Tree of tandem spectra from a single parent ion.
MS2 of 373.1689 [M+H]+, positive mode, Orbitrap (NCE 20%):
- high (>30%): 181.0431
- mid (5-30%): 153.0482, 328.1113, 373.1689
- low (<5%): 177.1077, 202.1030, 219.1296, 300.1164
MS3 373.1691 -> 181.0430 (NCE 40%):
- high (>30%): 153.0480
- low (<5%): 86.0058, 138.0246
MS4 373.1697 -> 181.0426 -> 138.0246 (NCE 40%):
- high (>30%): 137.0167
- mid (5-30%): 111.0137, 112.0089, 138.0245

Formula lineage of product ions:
C19H25N4O2S+ -(C11H16N2O)-> C8H9N2OS+ -(C2H3O)-> C6H6N2S+
{"formula": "C19H24N4O2S", "smiles": "c1ccccc1CC(NC(=O)C1CCCN1c1nccs1)C(=O)N(C)C", "name": "N,N-dimethyl-3-phenyl-2-{[1-(1,3-thiazol-2-yl)pyrrolidin-2-yl]formamido}propanamide"}
